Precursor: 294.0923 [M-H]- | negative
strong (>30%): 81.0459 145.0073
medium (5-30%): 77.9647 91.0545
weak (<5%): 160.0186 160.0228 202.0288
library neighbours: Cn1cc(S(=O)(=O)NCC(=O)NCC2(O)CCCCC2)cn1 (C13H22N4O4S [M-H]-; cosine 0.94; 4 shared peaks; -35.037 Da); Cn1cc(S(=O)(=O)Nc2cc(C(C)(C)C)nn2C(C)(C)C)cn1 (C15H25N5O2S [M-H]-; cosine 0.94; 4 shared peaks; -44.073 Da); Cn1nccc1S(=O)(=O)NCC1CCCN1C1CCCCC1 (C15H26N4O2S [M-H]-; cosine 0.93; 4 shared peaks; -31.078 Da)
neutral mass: 295.0991
candidate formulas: C11H11F2N7O (+0.9 ppm), C13H17N3O3S (+1.7 ppm), C10H18FN3O4S (-2.1 ppm), C9H16F2N5O2P (-4.7 ppm), C15H15F2NO3 (-8.2 ppm); 35 CHNOPSFCl formulas within 10 ppm
formula: C13H17N3O3S
smiles: Cn1cc(S(=O)(=O)NCC(O)Cc2ccccc2)cn1
instrument: Bruker timsTOF Pro 2
collision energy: 40 eV
ccs: 170.9
